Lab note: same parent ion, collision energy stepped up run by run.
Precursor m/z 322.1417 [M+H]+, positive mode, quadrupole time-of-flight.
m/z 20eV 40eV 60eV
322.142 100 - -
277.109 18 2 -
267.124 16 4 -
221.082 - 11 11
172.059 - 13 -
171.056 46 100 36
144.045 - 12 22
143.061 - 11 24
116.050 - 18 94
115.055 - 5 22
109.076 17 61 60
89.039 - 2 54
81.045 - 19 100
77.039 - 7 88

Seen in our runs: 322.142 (C16H16N7O+) tops the low-energy scan, 81.045 (C4H5N2+) tops the high-energy scan.
Q: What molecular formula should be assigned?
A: C16H15N7O
Q: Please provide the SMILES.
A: CCn1ccnc1Cn1nnc2c(cnn2-c2ccccc2)c1=O
Q: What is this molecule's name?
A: 3-[(1-ethyl-1H-imidazol-2-yl)methyl]-7-phenyl-3H,4H,7H-pyrazolo[3,4-d][1,2,3]triazin-4-one
